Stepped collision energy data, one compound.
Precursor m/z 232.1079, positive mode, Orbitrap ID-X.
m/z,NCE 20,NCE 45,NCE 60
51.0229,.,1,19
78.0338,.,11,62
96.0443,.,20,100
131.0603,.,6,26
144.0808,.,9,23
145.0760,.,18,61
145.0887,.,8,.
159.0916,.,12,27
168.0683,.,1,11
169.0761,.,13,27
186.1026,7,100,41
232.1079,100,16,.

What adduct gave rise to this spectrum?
[M+H]+
Determine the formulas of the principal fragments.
186.1026 C11H12N3+; 169.0761 C11H9N2+; 168.0683 C11H8N2+; 78.0338 C5H4N+
Neutral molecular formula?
C12H13N3O2
Putative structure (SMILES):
c1(C)nn(-c2ccccn2)c(C)c1CC(=O)O
